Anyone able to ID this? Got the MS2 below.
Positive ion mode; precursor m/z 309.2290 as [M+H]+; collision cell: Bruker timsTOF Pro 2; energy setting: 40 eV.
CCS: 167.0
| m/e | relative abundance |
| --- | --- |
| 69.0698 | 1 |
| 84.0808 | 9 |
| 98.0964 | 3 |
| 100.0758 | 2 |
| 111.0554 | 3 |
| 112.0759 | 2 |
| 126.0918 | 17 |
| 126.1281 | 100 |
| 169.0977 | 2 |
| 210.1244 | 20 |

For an [M+H]+ ion, the uncharged species has mass 309.2290 - 1.0073 = 308.2217 Da.
formula_candidates=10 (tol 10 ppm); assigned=C16H28N4O2; error=+1.6 ppm; rdbe=5
So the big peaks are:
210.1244 C10H16N3O2+, loss of C6H13N
126.1281 C8H16N+, loss of C8H13N3O2
126.0918 C7H12NO+, loss of C9H17N3O
111.0554 C5H7N2O+, loss of C11H22N2O
98.0964 C6H12N+, loss of C10H17N3O2
84.0808 C5H10N+, loss of C11H19N3O2; tetrahydropyridinium (piperidine type)
Q: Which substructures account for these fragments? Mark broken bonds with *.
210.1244 *CCN1CC(C)OC(c2nnc(C)o2)C1
126.1281 *CCN1CCC(C)CC1
126.0918 *CCN1CC(*)OC(C)C1
111.0554 *CC(*)c1nnc(C)o1
With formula C16H28N4O2, the structure that explains the spectrum is Cc1nnc(C2CN(CCN3CCC(C)CC3)CC(C)O2)o1.
